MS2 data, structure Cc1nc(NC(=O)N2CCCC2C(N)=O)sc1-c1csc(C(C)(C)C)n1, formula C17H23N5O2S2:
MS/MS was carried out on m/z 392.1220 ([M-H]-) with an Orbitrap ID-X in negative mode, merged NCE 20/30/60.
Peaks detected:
41.9982 : 6
65.0141 : 4
85.0403 : 4
113.0718 : 44
139.0512 : 38
186.0411 : 4
252.0627 : 100
392.1208 : 95
